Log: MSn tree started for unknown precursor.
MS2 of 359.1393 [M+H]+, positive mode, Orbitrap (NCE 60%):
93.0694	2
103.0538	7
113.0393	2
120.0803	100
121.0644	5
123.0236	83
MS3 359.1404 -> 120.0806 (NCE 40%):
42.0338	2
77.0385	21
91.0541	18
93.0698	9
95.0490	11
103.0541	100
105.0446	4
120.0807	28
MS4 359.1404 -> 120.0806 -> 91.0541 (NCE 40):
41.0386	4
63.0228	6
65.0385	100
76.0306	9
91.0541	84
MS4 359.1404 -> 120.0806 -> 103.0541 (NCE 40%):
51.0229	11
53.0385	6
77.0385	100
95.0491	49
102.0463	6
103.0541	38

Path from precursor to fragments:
C19H20FN2O4+ -(C11H10FNO4)-> C8H10N+ -(CH3N)-> C7H7+
C19H20FN2O4+ -(C11H10FNO4)-> C8H10N+ -(H3N)-> C8H7+
Formula: C19H19FN2O4
Smiles: c1ccc(CC(NC(=O)CNC(=O)c2ccc(F)cc2)C(=O)OC)cc1
